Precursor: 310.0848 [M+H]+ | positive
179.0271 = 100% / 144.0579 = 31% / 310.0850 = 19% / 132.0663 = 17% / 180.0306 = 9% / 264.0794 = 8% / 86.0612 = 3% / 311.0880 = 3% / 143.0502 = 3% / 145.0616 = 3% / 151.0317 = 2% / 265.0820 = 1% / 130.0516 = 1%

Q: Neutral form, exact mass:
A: 309.0768
Q: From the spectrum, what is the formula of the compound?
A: C15H16ClNO4
Q: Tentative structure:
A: O=C(O)C1CN(C(=O)C2CC2c2ccccc2Cl)CCO1
Q: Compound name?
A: 4-[2-(2-chlorophenyl)cyclopropanecarbonyl]morpholine-2-carboxylic acid
Q: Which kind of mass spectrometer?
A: Bruker timsTOF Pro 2
Q: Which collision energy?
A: 20 eV
Q: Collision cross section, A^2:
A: 165.7
